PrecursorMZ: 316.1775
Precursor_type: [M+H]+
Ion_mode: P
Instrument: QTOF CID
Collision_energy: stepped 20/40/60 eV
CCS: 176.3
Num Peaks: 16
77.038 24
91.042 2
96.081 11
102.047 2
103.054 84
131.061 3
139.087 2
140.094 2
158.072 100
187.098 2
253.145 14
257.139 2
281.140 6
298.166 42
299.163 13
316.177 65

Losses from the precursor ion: H2O (water) to 298.166
Predicted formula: C16H21N5O2
Structure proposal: c1cccc(-n2ncc(CN3CCCC(O)(CC(N)=O)C3)n2)c1
